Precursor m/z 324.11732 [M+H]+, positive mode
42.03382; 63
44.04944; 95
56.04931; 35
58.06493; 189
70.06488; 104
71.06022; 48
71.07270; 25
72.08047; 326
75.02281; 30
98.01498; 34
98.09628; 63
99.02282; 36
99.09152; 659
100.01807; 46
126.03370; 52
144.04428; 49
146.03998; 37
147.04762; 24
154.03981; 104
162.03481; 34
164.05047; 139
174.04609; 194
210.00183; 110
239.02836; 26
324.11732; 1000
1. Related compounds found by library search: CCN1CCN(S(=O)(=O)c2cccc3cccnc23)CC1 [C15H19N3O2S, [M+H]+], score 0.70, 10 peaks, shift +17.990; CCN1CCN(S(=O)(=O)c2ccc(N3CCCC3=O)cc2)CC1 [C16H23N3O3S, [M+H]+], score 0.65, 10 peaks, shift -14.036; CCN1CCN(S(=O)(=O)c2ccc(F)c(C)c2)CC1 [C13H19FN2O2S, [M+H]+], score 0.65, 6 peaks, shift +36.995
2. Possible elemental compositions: C15H18FN3O2S (-1.0 ppm), C7H20ClF2N7OS (-1.9 ppm), C8H21ClF2N5O2P (+3.4 ppm), C7H17ClF3N7O2 (+5.0 ppm); 29 CHNOPSFCl formulas within 5 ppm
3. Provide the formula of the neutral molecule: C15H18FN3O2S
4. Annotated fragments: 210.00183 C9H5FNO2S+, 99.09152 C5H11N2+, 98.09628 C6H12N+, 72.08047 C4H10N+, 70.06488 C4H8N+, 58.06493 C3H8N+, 44.04944 C2H6N+, 42.03382 C2H4N+
5. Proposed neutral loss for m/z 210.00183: C6H14N2
6. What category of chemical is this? Isoquinolines and derivatives
7. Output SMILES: CC1CNCCCN1S(=O)(=O)c1cccc2cncc(F)c12
8. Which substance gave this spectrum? Ripasudil
9. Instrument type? Orbitrap ID-X, MSn scans merged into one pseudo-MS2
10. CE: NCE 20/40/45/60 merged
